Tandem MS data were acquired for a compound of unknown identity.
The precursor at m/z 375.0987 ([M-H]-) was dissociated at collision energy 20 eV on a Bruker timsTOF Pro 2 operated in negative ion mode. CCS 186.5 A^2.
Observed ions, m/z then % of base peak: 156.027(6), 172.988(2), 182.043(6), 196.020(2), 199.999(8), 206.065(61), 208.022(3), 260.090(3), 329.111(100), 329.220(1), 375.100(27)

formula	C19H18F2N2O2S
smiles	c1(NC(=O)C2CSCN2C(=O)c2cc(F)cc(F)c2)ccc(C)cc1C
